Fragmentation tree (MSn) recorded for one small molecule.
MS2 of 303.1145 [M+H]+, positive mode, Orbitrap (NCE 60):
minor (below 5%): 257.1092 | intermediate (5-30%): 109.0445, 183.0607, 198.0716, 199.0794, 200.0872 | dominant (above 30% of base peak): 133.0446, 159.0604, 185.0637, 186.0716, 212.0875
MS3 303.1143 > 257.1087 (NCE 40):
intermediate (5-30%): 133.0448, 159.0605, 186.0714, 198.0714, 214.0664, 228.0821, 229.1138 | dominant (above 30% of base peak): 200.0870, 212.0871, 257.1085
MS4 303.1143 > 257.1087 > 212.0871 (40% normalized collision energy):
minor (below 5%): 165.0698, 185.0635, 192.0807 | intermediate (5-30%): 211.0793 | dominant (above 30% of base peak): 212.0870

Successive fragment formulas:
C16H16FN2O3+ -(CH2O2)-> C15H14FN2O+ -(CH3NO)-> C14H11FN+
Formula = C16H15FN2O3
Smiles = c1cc(F)cc(CCCNC(=O)c2ccnc(C(=O)O)c2)c1
